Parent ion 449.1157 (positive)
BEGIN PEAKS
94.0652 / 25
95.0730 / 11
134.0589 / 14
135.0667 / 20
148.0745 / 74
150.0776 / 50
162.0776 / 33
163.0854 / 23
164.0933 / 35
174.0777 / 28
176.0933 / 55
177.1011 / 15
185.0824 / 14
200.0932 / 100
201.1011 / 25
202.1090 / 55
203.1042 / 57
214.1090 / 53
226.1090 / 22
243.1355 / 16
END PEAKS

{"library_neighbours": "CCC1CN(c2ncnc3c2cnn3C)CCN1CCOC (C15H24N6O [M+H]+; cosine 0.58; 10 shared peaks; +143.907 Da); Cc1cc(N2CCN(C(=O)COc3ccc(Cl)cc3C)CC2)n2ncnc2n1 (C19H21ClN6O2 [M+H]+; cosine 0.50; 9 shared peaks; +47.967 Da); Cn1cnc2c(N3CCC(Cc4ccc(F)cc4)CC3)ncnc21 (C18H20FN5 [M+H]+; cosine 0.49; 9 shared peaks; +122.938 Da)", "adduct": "[M+H]+", "candidate_formulas": "C19H21ClN6O3S (0.0 ppm), C27H17ClN4O (-1.5 ppm), C18H19F3N2O8 (-2.1 ppm), C30H18F2S (-2.9 ppm), C24H26ClFOS2 (-3.0 ppm); 170 CHNOPSFCl formulas within 5 ppm", "formula": "C19H21ClN6O3S", "fragments": "202.1090 C10H12N5+; 200.0932 C10H10N5+; 176.0933 C8H10N5+", "rdbe": "12", "smiles": "COc1ccc(Cl)cc1S(=O)(=O)N1CC2CN(c3ncnc4c3ncn4C)CC2C1", "instrument": "Orbitrap ID-X", "collision_energy": "NCE 60%"}
